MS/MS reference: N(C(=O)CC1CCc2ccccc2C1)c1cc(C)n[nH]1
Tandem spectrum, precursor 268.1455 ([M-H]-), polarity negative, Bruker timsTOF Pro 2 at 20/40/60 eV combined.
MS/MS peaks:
peaks = [(96.0567, 100), (122.0357, 4), (138.0671, 13), (171.0812, 5), (268.1459, 97)]
